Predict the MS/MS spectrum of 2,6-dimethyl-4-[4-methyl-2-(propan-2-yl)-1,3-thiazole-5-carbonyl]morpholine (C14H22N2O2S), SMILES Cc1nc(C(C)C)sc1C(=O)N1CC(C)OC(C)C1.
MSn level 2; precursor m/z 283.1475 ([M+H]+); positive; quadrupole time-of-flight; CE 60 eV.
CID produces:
BIG PEAKS: 70.995 / 87.026 / 126.037 [C6H8NS+] | MID-SIZE PEAKS: 70.065 [C4H8N+] / 82.065 [C5H8N+] / 84.045 [C4H6NO+] / 85.010 / 93.057 [C6H7N+] / 94.065 [C6H8N+] / 140.053 [C7H10NS+] / 154.032 [C7H8NOS+] / 267.117 [C13H19N2O2S+]
